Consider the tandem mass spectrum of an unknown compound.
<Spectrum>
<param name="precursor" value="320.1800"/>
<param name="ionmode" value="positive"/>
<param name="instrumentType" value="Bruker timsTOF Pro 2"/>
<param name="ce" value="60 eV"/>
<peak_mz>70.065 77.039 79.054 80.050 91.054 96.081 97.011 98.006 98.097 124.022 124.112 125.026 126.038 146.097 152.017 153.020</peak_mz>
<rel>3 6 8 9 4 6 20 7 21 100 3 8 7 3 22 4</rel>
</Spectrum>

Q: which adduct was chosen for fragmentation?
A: [M+H]+
Q: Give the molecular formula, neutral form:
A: C17H25N3OS
Q: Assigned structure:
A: CCN1CCCC1C1CCCN1C(=O)c1cnc(C2CC2)s1
